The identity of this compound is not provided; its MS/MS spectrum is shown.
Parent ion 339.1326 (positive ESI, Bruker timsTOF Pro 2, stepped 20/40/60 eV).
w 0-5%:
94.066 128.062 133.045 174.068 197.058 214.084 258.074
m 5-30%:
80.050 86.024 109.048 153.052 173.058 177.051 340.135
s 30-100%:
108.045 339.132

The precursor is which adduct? [M+H]+
Looking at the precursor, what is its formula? C17H18F3N2O2+
Fragment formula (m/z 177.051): C11H7F2+
Fragment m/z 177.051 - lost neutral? C6H11FN2O2
Q: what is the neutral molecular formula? C17H17F3N2O2
Propose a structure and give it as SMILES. Cn1cccc1C(=O)N1CC(O)CC1c1cccc(C(F)(F)F)c1
